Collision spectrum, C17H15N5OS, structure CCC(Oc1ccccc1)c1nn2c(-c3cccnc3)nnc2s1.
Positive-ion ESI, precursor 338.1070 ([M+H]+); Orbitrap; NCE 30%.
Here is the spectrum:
338.1067 : 11 [C17H16N5OS+], 245.0727 : 76, 244.0651 : 2 [C11H10N5S+], 230.0494 : 100 [C10H8N5S+], 147.1165 : 8
